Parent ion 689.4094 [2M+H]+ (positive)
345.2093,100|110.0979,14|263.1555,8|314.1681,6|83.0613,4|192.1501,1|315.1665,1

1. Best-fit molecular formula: C19H25FN4O
2. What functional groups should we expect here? amide; tertiary amine; benzene ring; piperidine; imidazole; aryl fluoride
3. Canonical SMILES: CN1CCCC(CNC(=O)Cc2ccccc2F)C1c1cncn1C
4. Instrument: Bruker timsTOF Pro 2
5. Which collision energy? 40 eV
6. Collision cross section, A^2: 262.6
